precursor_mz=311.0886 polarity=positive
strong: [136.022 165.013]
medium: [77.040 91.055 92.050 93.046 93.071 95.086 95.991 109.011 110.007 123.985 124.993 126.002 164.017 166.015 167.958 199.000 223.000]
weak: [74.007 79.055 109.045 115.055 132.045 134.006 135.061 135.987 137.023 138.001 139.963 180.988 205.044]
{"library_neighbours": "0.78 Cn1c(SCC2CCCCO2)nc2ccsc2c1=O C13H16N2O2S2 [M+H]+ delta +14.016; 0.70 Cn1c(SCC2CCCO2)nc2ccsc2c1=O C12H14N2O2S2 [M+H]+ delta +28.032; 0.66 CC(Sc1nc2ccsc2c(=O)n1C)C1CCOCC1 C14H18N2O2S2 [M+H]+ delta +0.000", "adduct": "[M+H]+", "neutral_mass": "310.0810", "formula": "C14H18N2O2S2", "fragments": "167.958 C6H2NOS2+; 165.013 C7H5N2OS+; 109.011 C6H5S+; 95.086 C7H11+; 93.071 C7H9+", "smiles": "Cn1c(SCC2CCC(C)(C)O2)nc2sccc2c1=O", "instrument": "Bruker timsTOF Pro 2", "collision_energy": "60 eV", "ccs": "165.2"}
